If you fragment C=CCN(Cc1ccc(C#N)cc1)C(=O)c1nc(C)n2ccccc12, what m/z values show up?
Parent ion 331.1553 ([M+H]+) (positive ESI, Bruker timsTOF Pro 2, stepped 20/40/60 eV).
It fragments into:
strong (>30%): 159.0560 [C9H7N2O+]
medium (5-30%): 105.0447 131.0610 [C8H7N2+]
weak (<5%): 90.0344 104.0498 [C7H6N+] 119.0368
Collision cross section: 183.6
